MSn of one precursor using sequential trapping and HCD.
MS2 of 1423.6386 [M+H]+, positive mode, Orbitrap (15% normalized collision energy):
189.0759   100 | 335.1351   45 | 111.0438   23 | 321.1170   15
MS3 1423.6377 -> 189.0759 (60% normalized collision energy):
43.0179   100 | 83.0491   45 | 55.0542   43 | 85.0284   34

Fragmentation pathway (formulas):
C66H103O33+ -(C58H90O28)-> C8H13O5+
Question: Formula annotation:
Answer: C66H102O33
Question: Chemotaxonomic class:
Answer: Lipids and lipid-like molecules > Prenol lipids > Terpene glycosides
Question: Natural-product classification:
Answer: Terpenoids / Triterpenoids / Oleanane triterpenoids
Question: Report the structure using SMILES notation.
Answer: C1(CO)OC(OC2C(OC(C)=O)C(C)OC(OC(=O)C34CCC(C)(C)CC3C3=CCC5C6(C)CCC(OC7OC(C(=O)O)C(O)C(O)C7OC7OC(CO)C(O)C(O)C7O)C(C)(C=O)C6CCC5(C)C3(C)CC4O)C2OC2OC(C)C(OC3OCC(O)C(O)C3O)C(O)C2O)C(O)C1O
Question: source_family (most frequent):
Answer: Caryophyllaceae
